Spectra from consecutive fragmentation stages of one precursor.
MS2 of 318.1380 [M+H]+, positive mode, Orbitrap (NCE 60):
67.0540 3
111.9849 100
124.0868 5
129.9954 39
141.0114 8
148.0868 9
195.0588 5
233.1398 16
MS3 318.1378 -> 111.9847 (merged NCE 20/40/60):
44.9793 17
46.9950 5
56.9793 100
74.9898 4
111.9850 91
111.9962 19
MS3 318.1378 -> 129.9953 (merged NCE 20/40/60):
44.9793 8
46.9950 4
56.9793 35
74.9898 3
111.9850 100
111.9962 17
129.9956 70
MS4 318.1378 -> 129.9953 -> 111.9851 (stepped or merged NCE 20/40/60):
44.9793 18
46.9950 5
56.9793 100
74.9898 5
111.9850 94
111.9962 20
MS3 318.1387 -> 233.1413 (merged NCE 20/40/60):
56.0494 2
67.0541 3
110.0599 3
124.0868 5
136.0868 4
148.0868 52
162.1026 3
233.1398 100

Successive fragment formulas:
C15H20N5OS+ -(C11H18N4)-> C4H2NOS+
C15H20N5OS+ -(C3H3NS)-> C12H17N4O+
- Which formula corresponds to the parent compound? C15H19N5OS
- Assigned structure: C1CCC(N(C)c2ncc(C)cn2)CN1C(=O)c1cscn1
